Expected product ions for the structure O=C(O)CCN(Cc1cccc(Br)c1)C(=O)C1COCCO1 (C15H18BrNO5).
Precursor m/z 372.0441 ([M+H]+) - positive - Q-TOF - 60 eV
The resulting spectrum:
87.045|3 <C4H7O2+>
89.039|19 <C7H5+>
90.047|40 <C7H6+>
168.965|100 <C7H6Br+>
CCS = 173.8
